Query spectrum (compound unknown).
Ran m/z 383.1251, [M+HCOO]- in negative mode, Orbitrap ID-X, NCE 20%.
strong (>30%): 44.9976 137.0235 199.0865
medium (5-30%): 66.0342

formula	C19H18N2O4
smiles	Cc1ccccc1NC(=O)NCC#CCOc1ccc2c(c1)OCO2
